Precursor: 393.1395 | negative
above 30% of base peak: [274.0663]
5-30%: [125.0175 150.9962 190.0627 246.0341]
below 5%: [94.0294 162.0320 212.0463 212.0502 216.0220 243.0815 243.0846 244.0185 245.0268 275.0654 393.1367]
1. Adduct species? [M-H]-
2. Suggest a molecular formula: C21H22N4O2S
3. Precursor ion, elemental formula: C21H21N4O2S-
4. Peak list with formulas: 246.0341 C11H8N3O2S-; 245.0268 C11H7N3O2S-; 150.9962 C6H3N2OS-; 125.0175 C5H5N2S-; 94.0294 C5H4NO-
5. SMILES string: CCOc1ccc(C(=O)Nc2nc3c(s2)CN(Cc2ccccc2)CC3)cn1
6. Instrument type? Bruker timsTOF Pro 2
7. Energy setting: 40 eV
8. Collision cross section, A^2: 210.7
